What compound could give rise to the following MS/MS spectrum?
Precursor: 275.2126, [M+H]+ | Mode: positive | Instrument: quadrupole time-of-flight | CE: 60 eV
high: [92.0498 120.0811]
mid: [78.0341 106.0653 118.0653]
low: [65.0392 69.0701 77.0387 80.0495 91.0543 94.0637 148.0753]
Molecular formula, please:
C17H26N2O
Top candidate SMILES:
CC(C)C1CCCCN1C(=O)CCCc1ccccn1
